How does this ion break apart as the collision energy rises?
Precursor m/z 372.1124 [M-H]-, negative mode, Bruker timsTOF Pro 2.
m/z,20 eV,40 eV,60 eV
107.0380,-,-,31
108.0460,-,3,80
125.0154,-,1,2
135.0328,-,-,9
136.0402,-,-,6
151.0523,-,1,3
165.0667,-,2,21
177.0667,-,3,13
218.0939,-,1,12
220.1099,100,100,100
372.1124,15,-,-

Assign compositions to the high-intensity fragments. 220.1099 C11H14N3O2-, 218.0939 C11H12N3O2-, 177.0667 C9H9N2O2-, 165.0667 C8H9N2O2-, 108.0460 C6H6NO-
Which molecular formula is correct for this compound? C19H20ClN3O3
2D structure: O=C(Cc1cccc(Cl)c1)N1CCN(C(=O)c2c[nH]c(C)cc2=O)CC1
